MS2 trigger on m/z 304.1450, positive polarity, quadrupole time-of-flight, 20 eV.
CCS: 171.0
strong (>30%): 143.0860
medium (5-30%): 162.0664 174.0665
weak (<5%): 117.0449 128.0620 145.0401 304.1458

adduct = [M+H]+
formula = C19H17N3O
precursor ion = C19H18N3O+
fragments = 174.0665 C9H8N3O+; 162.0664 C8H8N3O+; 145.0401 C8H5N2O+; 143.0860 C11H11+; 128.0620 C10H8+
smiles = Cc1nc(C(=O)NC2C3CCc4ccccc4C32)ccc1C#N
